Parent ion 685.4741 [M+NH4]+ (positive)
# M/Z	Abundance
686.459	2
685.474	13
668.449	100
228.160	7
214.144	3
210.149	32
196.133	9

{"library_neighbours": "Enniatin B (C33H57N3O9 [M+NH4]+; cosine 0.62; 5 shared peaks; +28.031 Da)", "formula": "C35H61N3O9", "fragments": "668.449 C35H62N3O9+", "neutral_losses": "H3N (ammonia from the adduct) to 668.449", "class": "Organic acids and derivatives > Peptidomimetics > Depsipeptides", "smiles": "CCC(C)C1C(=O)OC(C(C)C)C(=O)N(C)C(C(C)C)C(=O)OC(C(C)C)C(=O)N(C)C(C(C)C)C(=O)OC(CC(C)C)C(=O)N1C", "instrument": "Orbitrap ID-X", "collision_energy": "NCE 15"}
